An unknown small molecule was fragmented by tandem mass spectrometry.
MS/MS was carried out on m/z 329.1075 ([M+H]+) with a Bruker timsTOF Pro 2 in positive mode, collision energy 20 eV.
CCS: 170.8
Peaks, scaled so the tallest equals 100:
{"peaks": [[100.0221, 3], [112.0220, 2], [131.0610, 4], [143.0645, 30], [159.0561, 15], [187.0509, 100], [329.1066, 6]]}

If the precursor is [M+H]+, then M = 329.1075 - 1.0073 = 328.1002 Da.
75 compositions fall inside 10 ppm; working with C16H16N4O2S (+2.5 ppm; RDBE 11).
Peak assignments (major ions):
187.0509 C10H7N2O2+, loss of C6H10N2S
159.0561 C9H7N2O+, loss of C7H10N2OS
143.0645 C6H11N2S+, loss of C10H6N2O2
131.0610 C8H7N2+, loss of C8H10N2O2S
100.0221 C4H6NS+, loss of C12H11N3O2
Cleavage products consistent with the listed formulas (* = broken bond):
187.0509 *C(=O)Cn1c(=O)cnc2ccccc21
159.0561 *Cn1c(=O)cnc2ccccc21
143.0645 *N(C)Cc1nc(C)cs1
100.0221 *c1nc(C)cs1
So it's Cc1csc(CN(C)C(=O)Cn2c(=O)cnc3ccccc32)n1, which fits C16H16N4O2S.
